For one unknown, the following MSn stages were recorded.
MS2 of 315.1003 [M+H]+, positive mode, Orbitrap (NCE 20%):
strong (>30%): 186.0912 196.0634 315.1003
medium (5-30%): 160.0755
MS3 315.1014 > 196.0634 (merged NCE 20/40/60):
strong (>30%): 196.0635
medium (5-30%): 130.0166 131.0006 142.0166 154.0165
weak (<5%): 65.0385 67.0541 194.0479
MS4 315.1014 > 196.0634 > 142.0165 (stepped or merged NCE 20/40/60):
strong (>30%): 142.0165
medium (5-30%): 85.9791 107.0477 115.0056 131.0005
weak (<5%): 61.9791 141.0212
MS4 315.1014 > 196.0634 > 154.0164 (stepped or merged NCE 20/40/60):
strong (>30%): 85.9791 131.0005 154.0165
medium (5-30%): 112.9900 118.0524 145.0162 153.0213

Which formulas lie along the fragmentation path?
C16H16ClN4O+ -(C7H5NO)-> C9H11ClN3+ -(C4H6)-> C5H5ClN3+
C16H16ClN4O+ -(C7H5NO)-> C9H11ClN3+ -(C3H6)-> C6H5ClN3+
Q: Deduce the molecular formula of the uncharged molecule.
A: C16H15ClN4O
Q: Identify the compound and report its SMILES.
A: Clc1cnc(N2CCCC(c3nc4ccccc4o3)C2)nc1
